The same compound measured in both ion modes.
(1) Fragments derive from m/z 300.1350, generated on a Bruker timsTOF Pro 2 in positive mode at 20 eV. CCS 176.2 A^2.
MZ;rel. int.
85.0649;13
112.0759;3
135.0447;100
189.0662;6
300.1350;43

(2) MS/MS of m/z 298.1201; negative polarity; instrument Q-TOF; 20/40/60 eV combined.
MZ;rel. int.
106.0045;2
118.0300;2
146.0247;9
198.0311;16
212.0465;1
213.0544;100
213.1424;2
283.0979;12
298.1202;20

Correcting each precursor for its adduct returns 299.1277 from 300.1350 as [M+H]+; 299.1274 from 298.1201 as [M-H]-.
Identify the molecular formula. C16H17N3O3. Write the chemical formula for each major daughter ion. from the [M+H]+ precursor, 189.0662 C10H9N2O2+, 85.0649 C5H9O+. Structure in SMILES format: COc1ccc(-c2nc(C#N)c(NCC3CCCO3)o2)cc1. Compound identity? 2-(4-methoxyphenyl)-5-{[(oxolan-2-yl)methyl]amino}-1,3-oxazole-4-carbonitrile.
